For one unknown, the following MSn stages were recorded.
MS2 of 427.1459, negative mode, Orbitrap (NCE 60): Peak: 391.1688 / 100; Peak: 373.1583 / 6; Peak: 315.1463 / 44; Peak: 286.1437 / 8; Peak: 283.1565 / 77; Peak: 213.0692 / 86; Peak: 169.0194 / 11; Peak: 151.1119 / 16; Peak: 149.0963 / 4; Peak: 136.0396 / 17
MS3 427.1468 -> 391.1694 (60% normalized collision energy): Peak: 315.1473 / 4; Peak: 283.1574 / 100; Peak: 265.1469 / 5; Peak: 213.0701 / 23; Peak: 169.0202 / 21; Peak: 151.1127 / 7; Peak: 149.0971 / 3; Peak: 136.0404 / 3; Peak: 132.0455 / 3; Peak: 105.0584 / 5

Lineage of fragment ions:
C20H28ClN2O4S- -(ClH)-> C20H27N2O4S-
Q: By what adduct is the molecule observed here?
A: [M+Cl]-
Q: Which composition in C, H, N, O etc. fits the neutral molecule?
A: C20H28N2O4S
Q: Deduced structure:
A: Cc1ccc(S(=O)(=O)N(C)C)cc1NC(=O)C12CCC(C)(C(=O)C1)C2(C)C
